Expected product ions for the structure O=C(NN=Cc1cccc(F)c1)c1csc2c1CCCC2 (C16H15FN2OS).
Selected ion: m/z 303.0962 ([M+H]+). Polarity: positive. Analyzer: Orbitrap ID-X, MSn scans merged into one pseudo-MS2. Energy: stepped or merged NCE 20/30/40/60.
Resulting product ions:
**Intense** 97.0105 [C5H5S+] 139.0574 [C8H11S+] 165.0368 [C9H9OS+] 303.0961 [C16H16FN2OS+]
**Moderate** 44.9793 53.0385 [C4H5+] 58.9949 75.0229 [C6H3+] 77.0385 [C6H5+] 83.0290 91.0541 [C7H7+] 95.0490 103.0541 109.0447 [C7H6F+] 113.0395 122.0398 [C7H5FN+] 123.0351 137.0418 [C8H9S+] 164.0528 [C9H10NS+] 165.0460 [C8H6FN2O+]
